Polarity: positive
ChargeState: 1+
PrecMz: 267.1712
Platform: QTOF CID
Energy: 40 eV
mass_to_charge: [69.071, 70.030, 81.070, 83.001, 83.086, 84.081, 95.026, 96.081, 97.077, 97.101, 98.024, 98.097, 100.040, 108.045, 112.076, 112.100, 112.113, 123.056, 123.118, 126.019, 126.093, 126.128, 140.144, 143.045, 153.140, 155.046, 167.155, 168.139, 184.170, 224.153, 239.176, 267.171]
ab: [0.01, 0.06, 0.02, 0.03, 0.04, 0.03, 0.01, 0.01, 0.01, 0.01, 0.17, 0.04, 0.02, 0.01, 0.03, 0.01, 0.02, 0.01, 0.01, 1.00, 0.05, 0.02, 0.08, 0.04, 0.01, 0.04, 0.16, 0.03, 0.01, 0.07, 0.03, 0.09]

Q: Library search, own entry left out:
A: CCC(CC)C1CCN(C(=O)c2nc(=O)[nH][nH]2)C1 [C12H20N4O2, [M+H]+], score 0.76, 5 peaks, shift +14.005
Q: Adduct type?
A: [M+H]+
Q: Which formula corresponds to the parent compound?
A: C14H22N2O3
Q: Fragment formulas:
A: 224.153 C12H20N2O2+; 143.045 C5H7N2O3+; 140.144 C9H18N+; 126.093 C7H12NO+; 126.019 C5H4NO3+; 98.097 C6H12N+; 98.024 C4H4NO2+; 70.030 C3H4NO+
Q: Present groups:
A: amide, methoxy, piperidine
Q: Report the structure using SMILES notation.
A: C1CN(C(=O)c2cc(OC)no2)CCC1CC(C)C
